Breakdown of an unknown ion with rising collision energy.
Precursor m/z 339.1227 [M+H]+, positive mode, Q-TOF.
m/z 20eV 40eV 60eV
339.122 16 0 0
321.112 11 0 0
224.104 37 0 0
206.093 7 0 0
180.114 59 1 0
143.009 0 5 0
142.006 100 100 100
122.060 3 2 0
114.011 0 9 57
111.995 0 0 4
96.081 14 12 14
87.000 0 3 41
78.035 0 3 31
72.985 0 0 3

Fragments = 321.112 C15H18ClN4O2+, 224.104 C10H14N3O3+, 180.114 C9H14N3O+, 142.006 C6H5ClNO+, 114.011 C5H5ClN+, 96.081 C6H10N+, 78.035 C5H4N+
Formula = C15H19ClN4O3
Name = 1-(4-chloro-1-methyl-1H-pyrrole-2-carbonyl)-3-[(3-methyl-1,2,4-oxadiazol-5-yl)methyl]piperidin-3-ol
Smiles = Cc1noc(CC2(O)CCCN(C(=O)c3cc(Cl)cn3C)C2)n1
